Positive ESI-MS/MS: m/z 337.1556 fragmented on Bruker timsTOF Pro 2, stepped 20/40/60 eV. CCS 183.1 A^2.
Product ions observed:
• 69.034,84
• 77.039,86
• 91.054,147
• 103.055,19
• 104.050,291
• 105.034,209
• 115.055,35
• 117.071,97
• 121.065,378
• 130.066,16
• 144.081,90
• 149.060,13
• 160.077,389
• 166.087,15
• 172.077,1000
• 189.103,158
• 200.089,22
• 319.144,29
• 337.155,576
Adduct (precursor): [M+H]+. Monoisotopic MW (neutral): 336.1474. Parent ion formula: C20H21N2O3+. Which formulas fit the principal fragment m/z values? 172.077 C11H10NO+; 160.077 C10H10NO+; 121.065 C8H9O+. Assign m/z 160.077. C10H10NO+. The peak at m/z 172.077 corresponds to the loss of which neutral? C9H11NO2. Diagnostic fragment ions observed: 91.054 = benzyl/tropylium; 77.039 = phenyl. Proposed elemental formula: C20H20N2O3. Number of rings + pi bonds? 12. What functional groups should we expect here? amide; methoxy; benzene ring. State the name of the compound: 2-(3-methoxyphenyl)-N-[2-(2-phenyl-1,3-oxazol-4-yl)ethyl]acetamide. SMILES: COc1cccc(CC(=O)NCCc2coc(-c3ccccc3)n2)c1.
